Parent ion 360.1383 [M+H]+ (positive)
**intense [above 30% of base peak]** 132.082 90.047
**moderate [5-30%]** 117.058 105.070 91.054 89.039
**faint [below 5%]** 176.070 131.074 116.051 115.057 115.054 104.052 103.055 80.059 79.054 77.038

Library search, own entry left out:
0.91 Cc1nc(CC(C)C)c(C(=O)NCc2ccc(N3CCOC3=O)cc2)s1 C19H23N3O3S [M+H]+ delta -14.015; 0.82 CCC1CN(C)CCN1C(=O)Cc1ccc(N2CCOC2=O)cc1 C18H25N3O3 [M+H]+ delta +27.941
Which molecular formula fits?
C18H21N3O3S
Which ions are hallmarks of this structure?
91.054 = benzyl/tropylium; 77.038 = phenyl
Index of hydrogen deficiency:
10
Structure, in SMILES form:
CC(C)Cc1nc(C(=O)NCc2ccc(N3CCOC3=O)cc2)cs1
Instrument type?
Bruker timsTOF Pro 2
CE:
60 eV
Collision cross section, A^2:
204.6
